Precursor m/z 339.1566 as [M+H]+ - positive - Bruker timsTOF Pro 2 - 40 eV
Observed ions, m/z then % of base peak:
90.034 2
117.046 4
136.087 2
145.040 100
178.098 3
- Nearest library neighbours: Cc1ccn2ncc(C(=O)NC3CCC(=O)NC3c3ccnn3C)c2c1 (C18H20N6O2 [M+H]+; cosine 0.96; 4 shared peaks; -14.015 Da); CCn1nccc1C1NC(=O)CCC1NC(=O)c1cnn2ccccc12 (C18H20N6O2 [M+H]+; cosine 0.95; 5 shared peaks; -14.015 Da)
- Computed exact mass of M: 338.1491
- Assigned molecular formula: C17H18N6O2
- Groups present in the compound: amide; lactam; pyridine; pyrazole
- Structure, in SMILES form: Cn1nccc1C1NC(=O)CCC1NC(=O)c1cnn2ccccc12
- Name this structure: N-[(2R,3R)-2-(1-methyl-1H-pyrazol-5-yl)-6-oxopiperidin-3-yl]pyrazolo[1,5-a]pyridine-3-carboxamide
